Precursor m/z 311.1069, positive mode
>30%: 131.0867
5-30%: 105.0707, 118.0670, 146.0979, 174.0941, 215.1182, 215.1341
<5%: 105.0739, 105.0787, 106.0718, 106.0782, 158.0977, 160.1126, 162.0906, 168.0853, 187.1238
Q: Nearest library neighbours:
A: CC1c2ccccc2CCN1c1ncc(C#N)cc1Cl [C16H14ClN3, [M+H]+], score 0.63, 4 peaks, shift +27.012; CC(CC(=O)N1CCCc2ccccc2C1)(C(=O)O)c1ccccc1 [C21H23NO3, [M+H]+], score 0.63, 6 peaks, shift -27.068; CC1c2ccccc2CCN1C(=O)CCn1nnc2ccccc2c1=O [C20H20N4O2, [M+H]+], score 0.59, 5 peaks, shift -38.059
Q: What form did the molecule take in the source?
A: [M+H]+
Q: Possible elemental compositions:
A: C22H14O2 (+0.8 ppm), C14H18N2O4S (+2.9 ppm), C9H16ClF5N4 (+4.1 ppm), C17H14F4O (+5.0 ppm), C15H11FN6O (+5.8 ppm); 55 CHNOPSFCl formulas within 10 ppm
Q: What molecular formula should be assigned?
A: C14H18N2O4S
Q: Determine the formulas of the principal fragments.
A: 106.0782 C8H10+; 105.0707 C8H9+
Q: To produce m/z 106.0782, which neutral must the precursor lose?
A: C6H9N2O4S
Q: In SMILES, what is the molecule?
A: COCc1ccccc1CS(=O)(=O)Nc1onc(C)c1C
Q: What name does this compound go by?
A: N-(3,4-dimethyl-1,2-oxazol-5-yl)-1-[2-(methoxymethyl)phenyl]methanesulfonamide
Q: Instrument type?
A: Bruker timsTOF Pro 2
Q: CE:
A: 20 eV
Q: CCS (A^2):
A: 240.1
